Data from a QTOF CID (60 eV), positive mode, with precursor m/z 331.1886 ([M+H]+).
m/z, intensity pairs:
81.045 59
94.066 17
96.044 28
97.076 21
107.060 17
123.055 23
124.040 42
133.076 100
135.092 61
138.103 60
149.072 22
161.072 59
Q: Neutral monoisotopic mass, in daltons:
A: 330.1804
Q: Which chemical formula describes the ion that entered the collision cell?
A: C16H23N6O2+
Q: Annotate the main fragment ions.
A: 161.072 C9H9N2O+, 138.103 C7H12N3+, 135.092 C8H11N2+, 133.076 C8H9N2+, 124.040 C6H6NO2+, 123.055 C6H7N2O+, 96.044 C5H6NO+, 81.045 C4H5N2+
Q: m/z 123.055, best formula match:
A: C6H7N2O+
Q: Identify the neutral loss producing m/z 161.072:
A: C7H14N4O
Q: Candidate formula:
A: C16H22N6O2
Q: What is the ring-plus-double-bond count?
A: 9
Q: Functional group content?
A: amide; lactam; imidazole; pyrazole
Q: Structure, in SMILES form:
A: n1cc[nH]c1CN(C)C(=O)C1CC(=O)N(C)C1c1cnn(C)c1C
